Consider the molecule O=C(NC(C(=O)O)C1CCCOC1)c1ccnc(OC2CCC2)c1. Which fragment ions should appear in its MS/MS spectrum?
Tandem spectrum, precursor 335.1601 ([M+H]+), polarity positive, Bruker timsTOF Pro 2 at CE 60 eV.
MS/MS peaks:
122.0239/1.000 | 94.0290/0.902 |
97.0653/0.239 | 66.0336/0.199 |
151.0495/0.166 | 139.0503/0.142 |
121.0397/0.117 | 79.0545/0.100 |
67.0176/0.089 | 77.0385/0.069 |
149.0342/0.061 | 191.0816/0.057 |
96.0434/0.053 | 106.0289/0.049 |
78.0336/0.048 | 140.0339/0.048 |
69.0693/0.040 | 111.0554/0.034 |
80.0493/0.027 | 124.0410/0.025
